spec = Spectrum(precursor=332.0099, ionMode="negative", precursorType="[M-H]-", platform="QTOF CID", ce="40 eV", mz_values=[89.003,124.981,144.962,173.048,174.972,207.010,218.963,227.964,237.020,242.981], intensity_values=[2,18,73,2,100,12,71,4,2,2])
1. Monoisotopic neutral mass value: 333.0171
2. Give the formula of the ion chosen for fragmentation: C13H12Cl2NO5-
3. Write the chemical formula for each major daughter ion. 174.972 C7H5Cl2O-; 144.962 C6H3Cl2-; 124.981 C6H2ClO-
4. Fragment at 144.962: C6H3Cl2-
5. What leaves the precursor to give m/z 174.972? C6H7NO4
6. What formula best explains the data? C13H13Cl2NO5
7. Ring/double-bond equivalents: 7
8. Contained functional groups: carboxylic acid, amide, methoxy, benzene ring, morpholine, aryl chloride
9. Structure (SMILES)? C(=O)(c1cc(Cl)c(OC)c(Cl)c1)N1CCOCC1C(=O)O
